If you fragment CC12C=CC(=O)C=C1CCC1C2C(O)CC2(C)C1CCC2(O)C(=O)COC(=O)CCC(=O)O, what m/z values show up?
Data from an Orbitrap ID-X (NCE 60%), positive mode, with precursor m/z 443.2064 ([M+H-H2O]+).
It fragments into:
intense (30-100%): 73.0282 [C3H5O2+], 101.0232 [C4H5O3+], 121.0647 [C8H9O+], 147.0805 [C10H11O+], 171.0806 [C12H11O+]
moderate (5-30%): 55.0177 [C3H3O+], 91.0542 [C7H7+], 105.0697 [C8H9+], 119.0854 [C9H11+], 135.0807 [C9H11O+], 145.1008 [C11H13+], 173.0962 [C12H13O+]
